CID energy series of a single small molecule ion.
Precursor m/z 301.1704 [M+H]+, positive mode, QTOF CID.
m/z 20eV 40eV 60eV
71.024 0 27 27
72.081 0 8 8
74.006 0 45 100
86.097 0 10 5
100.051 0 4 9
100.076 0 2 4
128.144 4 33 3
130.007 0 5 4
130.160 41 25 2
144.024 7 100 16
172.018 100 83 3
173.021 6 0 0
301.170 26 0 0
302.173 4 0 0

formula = C13H24N4O2S
smiles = C(C)(C)CN(CC(C)C)C(=O)CSc1n[nH]c(=O)n1C
name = 2-[(4-methyl-5-oxo-4,5-dihydro-1H-1,2,4-triazol-3-yl)sulfanyl]-N,N-bis(2-methylpropyl)acetamide
